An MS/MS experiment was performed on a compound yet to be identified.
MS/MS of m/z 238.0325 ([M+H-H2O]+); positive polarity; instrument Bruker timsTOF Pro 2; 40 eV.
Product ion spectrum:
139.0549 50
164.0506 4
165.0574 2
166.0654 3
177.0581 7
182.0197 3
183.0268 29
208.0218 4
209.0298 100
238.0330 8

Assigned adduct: [M+H-H2O]+. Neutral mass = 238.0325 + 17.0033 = 255.0358 Da.
Taking C14H9NO2S from the 23 candidates at 10 ppm (+1.5 ppm error, RDBE 11).
Identify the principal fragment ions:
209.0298 C13H7NS+, loss of CHO
208.0218 C13H6NS+, loss of formaldehyde (CH2O)
183.0268 C12H7S+, loss of C2HNO
Formula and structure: C14H9NO2S; N#Cc1ccccc1Sc1ccccc1C(=O)O
